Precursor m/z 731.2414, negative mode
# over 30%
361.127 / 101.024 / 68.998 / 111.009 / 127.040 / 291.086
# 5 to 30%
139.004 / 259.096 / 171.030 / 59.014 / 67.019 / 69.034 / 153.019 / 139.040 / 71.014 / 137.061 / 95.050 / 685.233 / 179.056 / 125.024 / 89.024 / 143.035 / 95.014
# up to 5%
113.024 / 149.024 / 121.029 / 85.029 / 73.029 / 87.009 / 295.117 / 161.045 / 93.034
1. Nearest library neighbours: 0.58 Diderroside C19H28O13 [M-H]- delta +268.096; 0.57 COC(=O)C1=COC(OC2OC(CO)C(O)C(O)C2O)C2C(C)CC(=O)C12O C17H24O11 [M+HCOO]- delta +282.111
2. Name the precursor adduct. [M+HCOO]-
3. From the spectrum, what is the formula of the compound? C31H42O17
4. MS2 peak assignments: 291.086 C15H15O6-, 259.096 C15H15O4-, 171.030 C7H7O5-, 139.004 C6H3O4-, 127.040 C6H7O3-, 111.009 C5H3O3-, 101.024 C4H5O3-, 68.998 C3HO2-
5. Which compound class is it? Lipids and lipid-like molecules > Prenol lipids > Terpene glycosides
6. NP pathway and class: Terpenoids / Monoterpenoids
7. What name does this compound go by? Excelside b
8. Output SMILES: CC=C1C(OC2OC(COC3OC(CO)C(O)C(O)C3O)C(O)C(O)C2O)OC=C(C(=O)OC)C1CC(=O)OCCc1ccc(O)cc1
9. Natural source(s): Fraxinus excelsior, Fraxinus angustifolia
10. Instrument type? Orbitrap ID-X
11. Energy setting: NCE 15/20/60 merged
